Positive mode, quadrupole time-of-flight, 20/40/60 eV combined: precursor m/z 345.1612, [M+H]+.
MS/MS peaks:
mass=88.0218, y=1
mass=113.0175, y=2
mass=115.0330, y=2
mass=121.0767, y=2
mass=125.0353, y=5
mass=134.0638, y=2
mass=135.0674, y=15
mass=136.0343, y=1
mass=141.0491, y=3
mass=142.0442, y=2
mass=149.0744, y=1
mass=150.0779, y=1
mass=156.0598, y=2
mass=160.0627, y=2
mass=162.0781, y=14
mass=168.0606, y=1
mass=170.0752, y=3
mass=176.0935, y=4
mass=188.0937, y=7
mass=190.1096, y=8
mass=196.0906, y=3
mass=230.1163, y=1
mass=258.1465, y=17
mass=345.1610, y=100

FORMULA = C15H20N8S
PRECURSOR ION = C15H21N8S+
SMILES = CCc1nsc(N2CCCN(c3ccc4nnc(C)n4n3)CC2)n1
NAME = 1-(3-ethyl-1,2,4-thiadiazol-5-yl)-4-{3-methyl-[1,2,4]triazolo[4,3-b]pyridazin-6-yl}-1,4-diazepane
